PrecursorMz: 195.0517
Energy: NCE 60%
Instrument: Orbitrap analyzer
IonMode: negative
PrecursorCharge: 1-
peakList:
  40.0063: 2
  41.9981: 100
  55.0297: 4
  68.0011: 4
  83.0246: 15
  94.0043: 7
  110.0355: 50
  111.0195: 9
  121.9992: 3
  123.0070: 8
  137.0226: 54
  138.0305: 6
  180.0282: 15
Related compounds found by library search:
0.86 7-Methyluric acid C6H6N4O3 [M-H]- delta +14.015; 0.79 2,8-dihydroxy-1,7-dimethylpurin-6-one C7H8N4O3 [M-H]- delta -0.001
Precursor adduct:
[M-H]-
Candidate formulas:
C7H16O2S2 (-1.0 ppm), C5H10F2N4S (-2.3 ppm), C7H8N4O3 (-3.4 ppm), C6H12O7 (+3.4 ppm)
Determine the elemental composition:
C7H8N4O3
So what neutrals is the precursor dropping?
CH3 (a methyl radical) to 180.0282
2D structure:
c12[nH]c(=O)[nH]c1n(C)c(=O)n(C)c2=O
Compound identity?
1,3-Dimethyluric acid
